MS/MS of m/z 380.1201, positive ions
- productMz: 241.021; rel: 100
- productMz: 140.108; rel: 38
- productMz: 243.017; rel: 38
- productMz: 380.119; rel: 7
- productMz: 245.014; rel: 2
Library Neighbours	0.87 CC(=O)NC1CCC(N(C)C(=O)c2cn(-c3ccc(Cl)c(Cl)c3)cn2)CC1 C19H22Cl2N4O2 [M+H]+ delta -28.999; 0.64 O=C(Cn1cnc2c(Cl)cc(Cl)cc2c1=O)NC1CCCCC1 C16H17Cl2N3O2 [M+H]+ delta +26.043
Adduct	[M+H]+
Neutral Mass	379.1121
Candidate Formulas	C12H21ClF3N3O5 (+1.7 ppm), C18H22ClN3O2S (+1.8 ppm), C11H24F2N3O5PS (-3.7 ppm), C14H20F2N3O5P (+5.2 ppm), C11H25Cl2FN5O2P (+5.6 ppm); 124 CHNOPSFCl formulas within 10 ppm
Formula	C18H22ClN3O2S
Smiles	c1cc(OC)c(Cl)cc1-c1csc(NC(=O)CCC2CCNCC2)n1
Instrument	Bruker timsTOF Pro 2
Collision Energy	20 eV
Ccs	188.7
